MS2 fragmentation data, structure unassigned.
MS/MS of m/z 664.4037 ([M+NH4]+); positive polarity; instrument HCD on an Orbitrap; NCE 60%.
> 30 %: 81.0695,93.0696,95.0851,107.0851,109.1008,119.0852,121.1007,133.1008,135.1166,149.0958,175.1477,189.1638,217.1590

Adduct [M+NH4]+ -> M = 664.4037 - 18.0338 = 646.3699 Da
My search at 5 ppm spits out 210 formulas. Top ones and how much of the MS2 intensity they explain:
C37H56Cl2F4 +0.5 ppm, 100%
C33H46N10O4 -0.7 ppm, 100%
C36H54O10 -2.8 ppm, 100%
Parsimony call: C36H54O10 (-2.8 ppm, RDBE 10) beats C37H56Cl2F4, which covers the fragments equally but needs more heteroatom kinds.
Identify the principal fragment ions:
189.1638 C14H21+, loss of C22H37NO10
175.1477 C13H19+, loss of C23H39NO10
135.1166 C10H15+, loss of C26H43NO10
121.1007 C9H13+, loss of C27H45NO10
119.0852 C9H11+, loss of C27H47NO10
107.0851 C8H11+, loss of C28H47NO10
95.0851 C7H11+, loss of C29H47NO10
93.0696 C7H9+, loss of C29H49NO10
81.0695 C6H9+, loss of C30H49NO10
Thus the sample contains Monoglucuronylglycyrrhetinic acid (C36H54O10), drawn as CC1(C(=O)O)CCC2(C)CCC3(C)C(=CC(=O)C4C5(C)CCC(OC6OC(C(=O)O)C(O)C(O)C6O)C(C)(C)C5CCC43C)C2C1.
Natural-product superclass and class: Terpenoids; Triterpenoids; Oleanane triterpenoids
Source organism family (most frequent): Fabaceae
